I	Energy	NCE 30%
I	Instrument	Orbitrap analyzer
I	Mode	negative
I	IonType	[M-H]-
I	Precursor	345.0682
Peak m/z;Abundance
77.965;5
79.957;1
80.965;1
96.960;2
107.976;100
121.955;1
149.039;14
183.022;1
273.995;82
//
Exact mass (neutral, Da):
346.0754
Best-fit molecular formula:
C14H19ClN2O4S
Connectivity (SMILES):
O=C(O)C(CNS(=O)(=O)N1CCCC1)Cc1ccc(Cl)cc1
